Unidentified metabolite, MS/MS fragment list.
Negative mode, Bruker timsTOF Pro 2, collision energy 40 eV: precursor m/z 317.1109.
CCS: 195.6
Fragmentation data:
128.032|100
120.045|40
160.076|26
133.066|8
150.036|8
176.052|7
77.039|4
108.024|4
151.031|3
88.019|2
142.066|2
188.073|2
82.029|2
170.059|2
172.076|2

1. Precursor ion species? [M-H]-
2. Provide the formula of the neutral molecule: C17H16F2N2O2
3. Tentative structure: O=C(CCCNC(=O)c1ccccc1)Nc1c(F)cccc1F
